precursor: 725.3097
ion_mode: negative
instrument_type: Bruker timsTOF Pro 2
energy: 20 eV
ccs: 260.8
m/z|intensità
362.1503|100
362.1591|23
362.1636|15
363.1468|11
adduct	[2M-H]-
neutral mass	363.1583
formula	C21H21N3O3
fragments	362.1503 C21H20N3O3-
